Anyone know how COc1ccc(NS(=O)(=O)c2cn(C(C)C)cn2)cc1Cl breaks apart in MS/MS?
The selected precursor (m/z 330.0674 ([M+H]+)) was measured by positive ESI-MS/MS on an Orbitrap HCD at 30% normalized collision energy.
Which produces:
ABUNDANT (over 30%) at m/z 157.029.
LESS ABUNDANT (5 to 30%) at m/z 111.091 [C6H11N2+],142.005 [C6H5ClNO+].
LOW ABUNDANCE (up to 5%) at m/z 191.049.
